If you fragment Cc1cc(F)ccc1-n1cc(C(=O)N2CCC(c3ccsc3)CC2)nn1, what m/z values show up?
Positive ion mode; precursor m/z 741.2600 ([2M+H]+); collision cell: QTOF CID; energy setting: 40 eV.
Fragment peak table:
strong (>30%): 166.032 [C8H8NOS+] 166.069 178.066
medium (5-30%): 97.010 [C5H5S+] 151.058 [C9H11S+] 176.050 194.063 [C10H12NOS+]
CCS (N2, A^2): 272.6
